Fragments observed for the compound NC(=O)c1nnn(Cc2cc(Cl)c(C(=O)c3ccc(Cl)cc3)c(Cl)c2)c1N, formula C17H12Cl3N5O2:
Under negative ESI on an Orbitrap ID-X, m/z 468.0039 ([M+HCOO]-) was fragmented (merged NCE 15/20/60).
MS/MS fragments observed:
# Large
110.0352,421.9967
# Medium
41.9980,83.0245,315.0074,350.9848,358.0134
# Small
279.0318,351.9685,378.9904
